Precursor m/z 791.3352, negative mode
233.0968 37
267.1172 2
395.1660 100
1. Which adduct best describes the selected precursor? [2M-H]-
2. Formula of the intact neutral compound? C19H28N2O5S
3. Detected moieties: carboxylic acid; tertiary amine; sulfonamide; benzene ring; piperazine
4. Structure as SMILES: CC(C)c1ccc(C(=O)O)cc1S(=O)(=O)N1CCN(CC2CCOC2)CC1
5. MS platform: Bruker timsTOF Pro 2
6. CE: stepped 20/40/60 eV
7. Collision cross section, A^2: 278.6
